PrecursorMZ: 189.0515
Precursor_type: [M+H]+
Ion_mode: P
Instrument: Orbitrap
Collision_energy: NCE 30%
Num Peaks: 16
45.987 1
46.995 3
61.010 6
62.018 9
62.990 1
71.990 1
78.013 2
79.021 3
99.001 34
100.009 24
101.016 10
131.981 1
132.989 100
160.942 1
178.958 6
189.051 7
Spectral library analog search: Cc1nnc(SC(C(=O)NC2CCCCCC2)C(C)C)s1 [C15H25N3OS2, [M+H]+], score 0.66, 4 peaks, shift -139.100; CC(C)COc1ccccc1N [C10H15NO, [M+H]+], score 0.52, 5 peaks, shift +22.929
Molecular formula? C7H12N2S2
Class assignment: Azoles / Imidazoles
What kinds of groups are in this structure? imidazole
Best-matching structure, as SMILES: CCC(C)SSc1ncc[nH]1
